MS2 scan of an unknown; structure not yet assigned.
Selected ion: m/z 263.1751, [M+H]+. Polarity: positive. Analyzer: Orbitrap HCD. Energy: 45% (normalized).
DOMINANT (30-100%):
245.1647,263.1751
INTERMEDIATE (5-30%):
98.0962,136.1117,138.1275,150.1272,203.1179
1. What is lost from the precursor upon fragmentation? H2O (water) to 245.1647
2. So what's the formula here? C15H22N2O2
3. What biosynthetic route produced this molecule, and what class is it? Alkaloids > Lysine alkaloids > Quinolizidine alkaloids
4. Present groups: lactam; piperidine
5. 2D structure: O=C1C=CCC2C3CCC[N+]4([O-])CCCC(CN12)C34
6. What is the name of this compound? Oxysophocarpine
